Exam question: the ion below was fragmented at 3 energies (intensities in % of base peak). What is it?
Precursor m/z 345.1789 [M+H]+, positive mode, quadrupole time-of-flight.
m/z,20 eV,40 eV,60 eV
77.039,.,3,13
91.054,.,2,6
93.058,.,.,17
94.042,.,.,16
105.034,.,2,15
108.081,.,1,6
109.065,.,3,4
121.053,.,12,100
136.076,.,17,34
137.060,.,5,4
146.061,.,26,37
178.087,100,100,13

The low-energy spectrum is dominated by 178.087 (C10H12NO2+), the high-energy spectrum by 121.053 (C7H7NO+).
Deduce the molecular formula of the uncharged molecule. C17H23F3N2O2. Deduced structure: COc1ccc(CNC2CCCC(C(F)(F)F)C2)cc1NC(C)=O.
